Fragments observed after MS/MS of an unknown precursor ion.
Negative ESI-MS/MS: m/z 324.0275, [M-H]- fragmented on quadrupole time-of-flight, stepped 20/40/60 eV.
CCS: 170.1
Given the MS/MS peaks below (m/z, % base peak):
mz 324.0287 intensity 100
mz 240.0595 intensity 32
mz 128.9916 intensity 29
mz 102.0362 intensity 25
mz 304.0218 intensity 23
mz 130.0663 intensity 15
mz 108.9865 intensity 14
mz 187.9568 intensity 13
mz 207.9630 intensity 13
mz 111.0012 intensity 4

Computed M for [M-H]-: 324.0275 + 1.0073 = 325.0348
Taking C15H13ClFNO2S from the 92 candidates at 10 ppm (+2.5 ppm error, RDBE 9).
Can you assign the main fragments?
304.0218 C15H11ClNO2S-, loss of hydrogen fluoride (FH)
187.9568 C6H3ClNO2S-, loss of C9H9F
130.0663 C9H8N-, loss of C6H4ClFO2S
128.9916 C6H3ClF-, loss of C9H9NO2S
111.0012 C6H4Cl-, loss of C9H8FNO2S
Fragment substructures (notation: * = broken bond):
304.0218 *c1cc(Cl)ccc1S(=O)(=O)NC1CCc2ccccc21
187.9568 *NS(=O)(=O)c1ccc(Cl)cc1*
130.0663 *NC1CCc2ccccc21
128.9916 *c1ccc(Cl)cc1F
So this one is 4-chloro-N-(2,3-dihydro-1H-inden-1-yl)-2-fluorobenzene-1-sulfonamide, C15H13ClFNO2S, with SMILES O=S(=O)(NC1CCc2ccccc21)c1ccc(Cl)cc1F.
